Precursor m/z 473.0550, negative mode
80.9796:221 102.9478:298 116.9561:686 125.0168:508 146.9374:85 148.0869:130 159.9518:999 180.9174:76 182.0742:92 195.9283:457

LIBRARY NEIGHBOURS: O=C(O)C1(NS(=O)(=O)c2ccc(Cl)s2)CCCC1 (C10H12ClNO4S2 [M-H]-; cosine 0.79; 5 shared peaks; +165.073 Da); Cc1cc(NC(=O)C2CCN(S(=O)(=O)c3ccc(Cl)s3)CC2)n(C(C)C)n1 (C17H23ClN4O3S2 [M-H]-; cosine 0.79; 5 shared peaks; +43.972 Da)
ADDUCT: [M-H]-
NEUTRAL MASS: 474.0621
FORMULA: C18H23ClN4O3S3
SMILES: CCN1CCc2nc(NC(=O)C3CCN(S(=O)(=O)c4ccc(Cl)s4)CC3)sc2C1
INSTRUMENT: Orbitrap ID-X
COLLISION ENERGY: NCE 60
